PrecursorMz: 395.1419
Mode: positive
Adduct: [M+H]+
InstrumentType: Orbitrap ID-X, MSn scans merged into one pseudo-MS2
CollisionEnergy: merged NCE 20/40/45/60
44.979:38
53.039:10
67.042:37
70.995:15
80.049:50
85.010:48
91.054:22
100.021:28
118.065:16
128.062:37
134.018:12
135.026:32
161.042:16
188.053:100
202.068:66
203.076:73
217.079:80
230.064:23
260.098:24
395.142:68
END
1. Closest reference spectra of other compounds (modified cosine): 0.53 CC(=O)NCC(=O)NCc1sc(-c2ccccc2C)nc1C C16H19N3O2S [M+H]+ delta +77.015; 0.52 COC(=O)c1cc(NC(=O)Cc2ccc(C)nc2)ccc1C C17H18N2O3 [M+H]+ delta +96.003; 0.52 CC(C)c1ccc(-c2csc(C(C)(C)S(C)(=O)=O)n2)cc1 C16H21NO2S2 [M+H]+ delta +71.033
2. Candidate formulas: C22H22N2O3S (-1.2 ppm), C11H27N2O11P (-1.6 ppm), C16H24ClF5O3 (+3.1 ppm); 74 CHNOPSFCl formulas within 5 ppm
3. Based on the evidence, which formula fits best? C22H22N2O3S
4. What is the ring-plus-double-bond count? 13
5. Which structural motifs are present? amide, ketone, benzene ring, thiazole
6. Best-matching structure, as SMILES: CC(=O)c1ccc(OCC(=O)NCc2sc(-c3ccccc3C)nc2C)cc1
